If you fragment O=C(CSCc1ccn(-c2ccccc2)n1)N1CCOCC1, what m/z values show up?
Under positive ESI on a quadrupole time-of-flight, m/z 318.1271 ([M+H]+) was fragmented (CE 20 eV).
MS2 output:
157.077:100 203.064:5 231.059:12 318.128:40
CCS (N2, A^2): 172.4
